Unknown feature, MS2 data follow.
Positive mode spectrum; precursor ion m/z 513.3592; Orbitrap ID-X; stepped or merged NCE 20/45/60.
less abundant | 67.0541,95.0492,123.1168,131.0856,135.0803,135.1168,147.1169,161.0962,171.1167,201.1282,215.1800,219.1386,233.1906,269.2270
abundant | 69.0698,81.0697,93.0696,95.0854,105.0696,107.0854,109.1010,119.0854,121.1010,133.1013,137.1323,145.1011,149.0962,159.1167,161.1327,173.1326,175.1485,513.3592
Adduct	[M+H]+
Precursor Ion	C32H49O5+
Formula	C32H48O5
Groups	carboxylic acid; ester; ketone
Smiles	CC(=O)OC1CCC2(C)C(CCC3(C)C2C(=O)C=C2C4C(C)C(C)CCC4(C)CCC23C)C1(C)C(=O)O
Name	AKBA
